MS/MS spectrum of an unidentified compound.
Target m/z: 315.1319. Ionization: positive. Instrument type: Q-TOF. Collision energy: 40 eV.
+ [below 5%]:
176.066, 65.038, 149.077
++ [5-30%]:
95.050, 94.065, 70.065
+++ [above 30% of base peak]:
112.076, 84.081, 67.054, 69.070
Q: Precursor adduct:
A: [M+H]+
Q: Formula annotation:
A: C15H17F3N2O2
Q: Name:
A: N-[2-methyl-3-(trifluoromethyl)phenyl]-7-oxoazepane-2-carboxamide
Q: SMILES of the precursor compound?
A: Cc1c(NC(=O)C2CCCCC(=O)N2)cccc1C(F)(F)F
